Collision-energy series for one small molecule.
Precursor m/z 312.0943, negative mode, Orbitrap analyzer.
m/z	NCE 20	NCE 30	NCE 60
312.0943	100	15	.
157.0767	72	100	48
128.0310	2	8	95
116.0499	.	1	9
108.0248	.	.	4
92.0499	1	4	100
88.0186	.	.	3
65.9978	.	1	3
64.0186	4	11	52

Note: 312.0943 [C17H12F2N3O-] is the top peak at low CE, replaced by 92.0499 [C6H6N-] once the energy is high.
What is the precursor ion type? [M-H]-. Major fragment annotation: 157.0767 C10H9N2-, 128.0310 C6H4F2N-, 92.0499 C6H6N-, 64.0186 C4H2N-. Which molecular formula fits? C17H13F2N3O. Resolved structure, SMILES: Cc1c(C(=O)Nc2cc(F)cc(F)c2)cnn1-c1ccccc1.
